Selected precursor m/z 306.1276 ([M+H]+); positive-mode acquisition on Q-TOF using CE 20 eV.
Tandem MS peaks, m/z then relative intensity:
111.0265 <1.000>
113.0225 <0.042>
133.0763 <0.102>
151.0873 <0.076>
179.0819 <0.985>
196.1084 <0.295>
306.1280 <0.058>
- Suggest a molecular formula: C15H19N3O2S
- Top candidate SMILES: CC(NC(=O)c1cn(C)nc1C1CCOC1)c1cccs1
